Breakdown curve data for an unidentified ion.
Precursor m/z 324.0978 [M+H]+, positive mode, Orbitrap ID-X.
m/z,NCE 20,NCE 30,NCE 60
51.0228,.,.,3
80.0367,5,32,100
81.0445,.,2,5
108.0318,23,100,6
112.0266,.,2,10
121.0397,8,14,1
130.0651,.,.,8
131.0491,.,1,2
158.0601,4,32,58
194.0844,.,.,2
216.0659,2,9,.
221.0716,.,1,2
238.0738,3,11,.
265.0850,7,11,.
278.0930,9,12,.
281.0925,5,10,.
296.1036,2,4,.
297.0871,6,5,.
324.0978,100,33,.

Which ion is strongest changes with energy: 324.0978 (C17H14N3O4+) at the low end, 80.0367 (C4H4N2+) at the high end.
1. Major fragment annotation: 278.0930 C16H12N3O2+; 158.0601 C10H8NO+; 108.0318 C5H4N2O+; 80.0367 C4H4N2+
2. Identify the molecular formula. C17H13N3O4
3. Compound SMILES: O=C(O)COc1ccc(NC(=O)c2ccnnc2)c2ccccc12
